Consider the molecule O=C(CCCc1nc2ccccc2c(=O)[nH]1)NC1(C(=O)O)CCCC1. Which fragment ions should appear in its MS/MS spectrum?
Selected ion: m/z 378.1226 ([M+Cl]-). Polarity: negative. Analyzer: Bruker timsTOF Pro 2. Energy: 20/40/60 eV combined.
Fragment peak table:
> 30 %: 128.0720 159.0562 213.0671 342.1456 | 5–30 %: 171.0566 | ≤ 5 %: 185.0724 298.1558 324.1335
